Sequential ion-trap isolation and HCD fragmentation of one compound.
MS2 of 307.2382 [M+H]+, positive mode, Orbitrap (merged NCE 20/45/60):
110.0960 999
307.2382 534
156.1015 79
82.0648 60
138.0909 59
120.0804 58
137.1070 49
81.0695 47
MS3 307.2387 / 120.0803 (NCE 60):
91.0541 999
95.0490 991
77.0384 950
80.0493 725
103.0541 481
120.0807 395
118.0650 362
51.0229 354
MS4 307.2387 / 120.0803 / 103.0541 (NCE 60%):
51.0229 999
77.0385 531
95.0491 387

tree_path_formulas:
C18H31N2O2+, minus C10H21NO2 gives C8H10N+, minus H3N gives C8H7+
Q: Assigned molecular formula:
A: C18H30N2O2
Q: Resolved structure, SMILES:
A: O=C(NC1CCC2(CCOCC2)CC1)C12CCCC1NCC2
Q: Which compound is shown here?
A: rac-(3aR,6aS)-N-{3-oxaspiro[5.5]undecan-9-yl}-octahydrocyclopenta[b]pyrrole-3a-carboxamide
